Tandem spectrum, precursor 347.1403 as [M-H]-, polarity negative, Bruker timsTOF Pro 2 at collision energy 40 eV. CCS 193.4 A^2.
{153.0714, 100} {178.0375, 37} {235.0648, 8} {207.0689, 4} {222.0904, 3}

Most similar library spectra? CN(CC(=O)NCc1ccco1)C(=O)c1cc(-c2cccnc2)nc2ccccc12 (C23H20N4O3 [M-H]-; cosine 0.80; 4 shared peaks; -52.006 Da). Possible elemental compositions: C12H22FN6O3P (+0.2 ppm), C21H20N2O3 (+0.5 ppm), C16H20F4N2O2 (+4.3 ppm); 70 CHNOPSFCl formulas within 10 ppm. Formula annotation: C21H20N2O3. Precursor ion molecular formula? C21H19N2O3-. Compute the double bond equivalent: 13. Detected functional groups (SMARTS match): amide, benzene ring, furan. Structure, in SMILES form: c1coc(CNC(=O)CN(C)C(=O)c2ccc(-c3ccccc3)cc2)c1.
